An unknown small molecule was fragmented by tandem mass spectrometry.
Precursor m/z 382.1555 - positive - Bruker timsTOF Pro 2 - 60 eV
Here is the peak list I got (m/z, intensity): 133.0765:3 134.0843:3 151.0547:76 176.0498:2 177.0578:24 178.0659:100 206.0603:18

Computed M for [M+H]+: 382.1555 - 1.0073 = 381.1482
My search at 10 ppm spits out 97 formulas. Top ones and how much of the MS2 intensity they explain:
C24H19N3O2 +1.3 ppm, 100%
C21H20FN3O3 -1.7 ppm, 100%
C14H17F2N9O2 +2.4 ppm, 100%
Tied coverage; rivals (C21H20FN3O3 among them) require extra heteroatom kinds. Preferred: C24H19N3O2, +1.3 ppm, RDBE 17.
With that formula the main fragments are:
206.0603 C14H8NO+, loss of C10H12N2O
178.0659 C13H8N+, loss of C11H12N2O2
177.0578 C13H7N+, loss of C11H13N2O2
151.0547 C12H7+, loss of C12H13N3O2
133.0765 C8H9N2+, loss of C16H11NO2
Candidate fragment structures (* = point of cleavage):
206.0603 *C(=O)c1ccccc1-c1ccccc1C#N
178.0659 *c1ccccc1-c1ccccc1C#N
177.0578 *c1ccccc1-c1ccccc1C#N
151.0547 *c1ccccc1-c1ccccc1*
The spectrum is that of N-(1-acetyl-2,3-dihydro-1H-indol-5-yl)-2'-cyano-[1,1'-biphenyl]-2-carboxamide, C24H19N3O2, SMILES CC(=O)N1CCc2cc(NC(=O)c3ccccc3-c3ccccc3C#N)ccc21.
